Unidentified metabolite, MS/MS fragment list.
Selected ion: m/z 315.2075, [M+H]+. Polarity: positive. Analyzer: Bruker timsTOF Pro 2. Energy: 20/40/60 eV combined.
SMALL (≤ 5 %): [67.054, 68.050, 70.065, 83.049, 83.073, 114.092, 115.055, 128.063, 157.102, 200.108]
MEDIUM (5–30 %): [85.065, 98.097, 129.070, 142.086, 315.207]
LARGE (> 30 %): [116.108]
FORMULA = C19H26N2O2
SMILES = CN(CC1CCCO1)C(=O)NCC1CC12CCc1ccccc12
NAME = 3-({2',3'-dihydrospiro[cyclopropane-1,1'-inden]-3-yl}methyl)-1-methyl-1-[(oxolan-2-yl)methyl]urea
